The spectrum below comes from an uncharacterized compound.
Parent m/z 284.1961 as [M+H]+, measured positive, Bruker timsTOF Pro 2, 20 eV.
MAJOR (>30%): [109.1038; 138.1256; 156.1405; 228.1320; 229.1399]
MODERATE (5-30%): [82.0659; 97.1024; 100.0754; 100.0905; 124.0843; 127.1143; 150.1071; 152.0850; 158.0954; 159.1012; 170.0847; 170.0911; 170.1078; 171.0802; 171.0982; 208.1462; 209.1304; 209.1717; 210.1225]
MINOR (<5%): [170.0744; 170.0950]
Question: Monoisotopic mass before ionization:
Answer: 283.1896
Question: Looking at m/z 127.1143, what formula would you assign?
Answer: C8H15O+
Question: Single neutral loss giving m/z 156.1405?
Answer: C5H8N2O2
Question: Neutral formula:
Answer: C14H25N3O3
Question: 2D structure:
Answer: COC(C)c1noc(CNC2CC(C)(C)OC2(C)C)n1
Question: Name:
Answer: N-{[3-(1-methoxyethyl)-1,2,4-oxadiazol-5-yl]methyl}-2,2,5,5-tetramethyloxolan-3-amine
